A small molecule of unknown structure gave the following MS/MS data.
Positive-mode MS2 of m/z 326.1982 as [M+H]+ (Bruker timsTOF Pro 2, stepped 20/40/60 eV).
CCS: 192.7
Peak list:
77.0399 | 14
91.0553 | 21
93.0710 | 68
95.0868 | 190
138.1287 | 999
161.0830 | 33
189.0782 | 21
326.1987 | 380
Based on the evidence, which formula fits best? C18H23N5O. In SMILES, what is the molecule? CC(NCC1CC=CCC1)C(=O)Nc1ccc(-n2cncn2)cc1.
